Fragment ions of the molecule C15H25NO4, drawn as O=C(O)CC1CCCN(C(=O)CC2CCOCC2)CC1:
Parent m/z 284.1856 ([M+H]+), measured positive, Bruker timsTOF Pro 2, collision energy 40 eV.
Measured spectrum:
<96.081, 100> (C6H10N+)|<158.118, 85> (C8H16NO2+)|<140.108, 73> (C8H14NO+)|<138.092, 69> (C8H12NO+)|<95.086, 66> (C7H11+)|<83.049, 64> (C5H7O+)|<81.070, 32> (C6H9+)|<123.081, 23> (C8H11O+)|<142.087, 20> (C7H12NO2+)|<166.086, 19> (C9H12NO2+)|<266.173, 15> (C15H24NO3+)|<99.081, 15> (C6H11O+)
